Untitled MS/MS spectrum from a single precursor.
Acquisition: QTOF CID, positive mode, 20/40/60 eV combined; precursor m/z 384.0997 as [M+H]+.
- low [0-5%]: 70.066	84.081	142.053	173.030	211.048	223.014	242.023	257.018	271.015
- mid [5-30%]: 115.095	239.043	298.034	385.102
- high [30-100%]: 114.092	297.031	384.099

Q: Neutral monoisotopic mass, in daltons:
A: 383.0915
Q: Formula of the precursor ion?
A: C17H17F3N3O2S+
Q: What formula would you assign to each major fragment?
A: 297.031 C13H8F3N2OS+, 271.015 C11H6F3N2OS+, 257.018 C13H6FN2OS+, 239.043 C11H6F3N2O+, 114.092 C6H12NO+, 84.081 C5H10N+, 70.066 C4H8N+
Q: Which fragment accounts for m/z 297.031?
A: C13H8F3N2OS+
Q: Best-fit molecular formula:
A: C17H16F3N3O2S
Q: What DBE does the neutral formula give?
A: 10
Q: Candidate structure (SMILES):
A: N#Cc1c(C(F)(F)F)cc(-c2ccco2)nc1SCCN1CCOCC1
Q: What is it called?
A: 6-(furan-2-yl)-2-{[2-(morpholin-4-yl)ethyl]sulfanyl}-4-(trifluoromethyl)pyridine-3-carbonitrile
